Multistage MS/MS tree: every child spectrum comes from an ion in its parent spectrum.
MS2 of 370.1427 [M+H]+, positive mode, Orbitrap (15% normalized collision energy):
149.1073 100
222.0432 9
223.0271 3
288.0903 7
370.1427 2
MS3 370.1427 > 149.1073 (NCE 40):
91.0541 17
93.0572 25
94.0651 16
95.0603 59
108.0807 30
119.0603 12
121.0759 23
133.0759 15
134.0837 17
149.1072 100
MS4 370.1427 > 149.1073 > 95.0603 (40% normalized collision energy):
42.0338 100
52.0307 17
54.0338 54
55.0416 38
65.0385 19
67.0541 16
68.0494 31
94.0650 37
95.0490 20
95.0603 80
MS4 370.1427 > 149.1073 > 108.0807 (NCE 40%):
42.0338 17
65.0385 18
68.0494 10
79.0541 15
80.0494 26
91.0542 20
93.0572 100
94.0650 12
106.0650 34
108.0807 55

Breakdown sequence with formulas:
C19H21ClN5O+ -(C10H8ClN3O)-> C9H13N2+ -(C4H6)-> C5H7N2+
C19H21ClN5O+ -(C10H8ClN3O)-> C9H13N2+ -(C2H3N)-> C7H10N+
- Candidate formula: C19H20ClN5O
- SMILES: Cn1cc(C2CCCCN2C(=O)c2cn(-c3cccc(Cl)c3)cn2)cn1
